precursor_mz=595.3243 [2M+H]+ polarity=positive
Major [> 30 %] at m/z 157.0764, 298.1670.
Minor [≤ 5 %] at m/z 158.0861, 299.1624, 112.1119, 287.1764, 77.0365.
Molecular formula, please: C16H19N5O. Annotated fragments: 298.1670 C16H20N5O+, 157.0764 C10H9N2+. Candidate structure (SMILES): CC(C)Cc1nnc(NCc2cnn(-c3ccccc3)c2)o1. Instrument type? Bruker timsTOF Pro 2. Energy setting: stepped 20/40/60 eV. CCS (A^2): 251.2.
